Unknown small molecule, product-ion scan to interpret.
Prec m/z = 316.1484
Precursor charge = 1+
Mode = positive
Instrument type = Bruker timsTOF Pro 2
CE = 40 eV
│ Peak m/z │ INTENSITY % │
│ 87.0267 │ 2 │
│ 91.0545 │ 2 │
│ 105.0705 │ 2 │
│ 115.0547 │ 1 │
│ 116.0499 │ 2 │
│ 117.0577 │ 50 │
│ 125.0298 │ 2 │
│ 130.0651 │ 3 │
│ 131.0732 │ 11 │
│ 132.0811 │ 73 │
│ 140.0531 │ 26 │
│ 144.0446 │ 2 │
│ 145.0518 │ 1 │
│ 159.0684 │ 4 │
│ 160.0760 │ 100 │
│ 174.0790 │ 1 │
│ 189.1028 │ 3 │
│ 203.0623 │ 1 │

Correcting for [M+H]+, the parent compound comes out at 316.1484 - 1.0073 = 315.1411 Da.
Only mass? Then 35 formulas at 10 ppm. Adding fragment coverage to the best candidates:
C14H22FN3O2S -1.8 ppm, 98%
C17H21N3OS +1.9 ppm, 98%
C15H26NO2PS -3.4 ppm, 97%
C18H22NO2P +7.3 ppm, 88%
C17H18FN3O2 +8.9 ppm, 88%
Fragment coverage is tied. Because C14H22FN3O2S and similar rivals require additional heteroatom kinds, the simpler C17H21N3OS is chosen (+1.9 ppm; RDBE 9).
Top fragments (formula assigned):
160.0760 C10H10NO+, loss of C7H12N2S
159.0684 C10H9NO+, loss of C7H13N2S
140.0531 C7H10NS+, loss of C10H12N2O
132.0811 C9H10N+, loss of C8H12N2OS
131.0732 C9H9N+, loss of C8H13N2OS
117.0577 C8H7N+, loss of C9H15N2OS
Fragmentation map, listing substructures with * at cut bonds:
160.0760 *C(=O)c1ccc(C)nc1C1CC1
159.0684 *C(=O)c1ccc(C)nc1C1CC1
140.0531 *CCc1ncc(CC)s1
132.0811 *c1ccc(C)nc1C1CC1
Name: 2-cyclopropyl-N-[2-(5-ethyl-1,3-thiazol-2-yl)ethyl]-6-methylpyridine-3-carboxamide; Formula: C17H21N3OS; SMILES: C(C)c1cnc(CCNC(=O)c2ccc(C)nc2C2CC2)s1
